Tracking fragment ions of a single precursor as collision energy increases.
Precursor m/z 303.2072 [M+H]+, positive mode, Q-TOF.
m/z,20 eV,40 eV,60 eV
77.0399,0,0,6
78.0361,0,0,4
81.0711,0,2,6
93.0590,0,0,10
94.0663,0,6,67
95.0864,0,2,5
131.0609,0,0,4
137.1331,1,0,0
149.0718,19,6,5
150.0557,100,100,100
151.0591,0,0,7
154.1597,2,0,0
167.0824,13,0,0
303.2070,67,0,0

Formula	C18H26N2O2
Smiles	Cc1cc(C)c(C(=O)NC2CCC3CCCCC3C2)c(=O)[nH]1
